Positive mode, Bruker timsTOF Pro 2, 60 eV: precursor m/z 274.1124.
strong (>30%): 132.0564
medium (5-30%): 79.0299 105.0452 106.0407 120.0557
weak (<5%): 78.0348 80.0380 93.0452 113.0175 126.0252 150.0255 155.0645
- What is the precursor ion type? [M+H]+
- Neutral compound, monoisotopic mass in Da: 273.1048
- Parent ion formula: C13H16N5S+
- Key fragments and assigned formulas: 132.0564 C7H6N3+, 126.0252 C5H6N2S+, 120.0557 C6H6N3+
- Composition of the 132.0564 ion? C7H6N3+
- What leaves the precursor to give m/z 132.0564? C6H10N2S
- Which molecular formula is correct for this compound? C13H15N5S
- Inferred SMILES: CCCc1cnc(NCc2cnc3cnccn23)s1
